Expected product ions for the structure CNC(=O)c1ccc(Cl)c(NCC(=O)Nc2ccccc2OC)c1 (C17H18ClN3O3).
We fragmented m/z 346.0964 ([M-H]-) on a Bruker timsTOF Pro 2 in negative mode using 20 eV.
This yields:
MAJOR, > 30 %:
223.0281 [C10H8ClN2O2-], 346.0969 [C17H17ClN3O3-]
MODERATE, 5–30 %:
107.0382, 134.0249 [C7H4NO2-], 166.0068 [C8H5ClNO-], 195.0333 [C9H8ClN2O-]
MINOR, ≤ 5 %:
108.0456 [C6H6NO-], 122.0610 [C7H8NO-], 138.0121 [C7H5ClN-], 187.0512 [C10H7N2O2-]
